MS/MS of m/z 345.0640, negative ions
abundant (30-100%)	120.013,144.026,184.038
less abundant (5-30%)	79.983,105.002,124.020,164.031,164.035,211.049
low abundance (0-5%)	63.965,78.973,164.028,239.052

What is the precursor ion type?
[M-H]-
Molecular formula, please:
C13H13F3N4O2S
Which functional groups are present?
sulfonamide; benzene ring; trifluoromethyl
Output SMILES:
O=S(=O)(NCc1cn(-c2ccccc2C(F)(F)F)nn1)C1CC1
Name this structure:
N-({1-[2-(trifluoromethyl)phenyl]-1H-1,2,3-triazol-4-yl}methyl)cyclopropanesulfonamide
MS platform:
Bruker timsTOF Pro 2
Collision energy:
40 eV
CCS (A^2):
179.6
